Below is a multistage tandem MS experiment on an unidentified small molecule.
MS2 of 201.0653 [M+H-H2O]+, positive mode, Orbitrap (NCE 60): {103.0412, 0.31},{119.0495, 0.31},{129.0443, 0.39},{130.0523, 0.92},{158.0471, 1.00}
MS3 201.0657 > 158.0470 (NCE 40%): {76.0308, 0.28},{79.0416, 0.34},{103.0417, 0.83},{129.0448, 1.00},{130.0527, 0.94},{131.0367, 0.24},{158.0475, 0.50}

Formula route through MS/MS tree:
C11H9N2O2+ -(C2H3O)-> C9H6N2O+
Question: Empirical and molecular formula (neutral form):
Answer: C11H10N2O3
Question: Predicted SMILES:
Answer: O=C(O)Cc1nn(C)c(=O)c2ccccc12
